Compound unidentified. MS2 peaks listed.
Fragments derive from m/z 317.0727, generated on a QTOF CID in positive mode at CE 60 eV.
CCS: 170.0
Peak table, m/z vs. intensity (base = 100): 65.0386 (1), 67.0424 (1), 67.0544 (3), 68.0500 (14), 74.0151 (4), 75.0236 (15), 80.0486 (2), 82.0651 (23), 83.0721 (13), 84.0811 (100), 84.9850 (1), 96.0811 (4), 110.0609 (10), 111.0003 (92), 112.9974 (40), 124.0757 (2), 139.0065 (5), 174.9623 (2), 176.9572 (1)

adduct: [M+H]+
formula: C13H17ClN2O3S
rdbe: 6
smiles: NC1CCCN(C(=O)CS(=O)(=O)c2ccc(Cl)cc2)C1
